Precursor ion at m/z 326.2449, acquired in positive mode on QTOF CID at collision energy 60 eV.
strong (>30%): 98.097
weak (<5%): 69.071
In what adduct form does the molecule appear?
[M+H]+
Monoisotopic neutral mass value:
325.2365
State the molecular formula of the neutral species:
C17H31N3O3
Substructures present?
amide; alcohol; tertiary amine; pyrrolidine
Q: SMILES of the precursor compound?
CC1CCCN1CC(=O)N(C)C1CCN(C(=O)CC(C)(C)O)C1
